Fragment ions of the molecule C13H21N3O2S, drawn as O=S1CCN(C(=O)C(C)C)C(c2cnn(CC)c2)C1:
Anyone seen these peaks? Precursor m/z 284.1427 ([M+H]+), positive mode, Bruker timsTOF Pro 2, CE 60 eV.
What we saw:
abundant: m/z 93.045 [C5H5N2+] / 94.053 [C5H6N2+] / 95.060 [C5H7N2+] / 107.060 [C6H7N2+] / 109.076 [C6H9N2+] / 121.076 [C7H9N2+] / 123.091 [C7H11N2+]
less abundant: m/z 68.049 [C4H6N+] / 69.044 [C3H5N2+] / 81.045 [C4H5N2+] / 94.065 [C6H8N+] / 97.076 [C5H9N2+] / 110.072 / 119.061 [C7H7N2+] / 122.071 [C6H8N3+] / 136.087 [C7H10N3+]
CCS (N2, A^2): 168.0
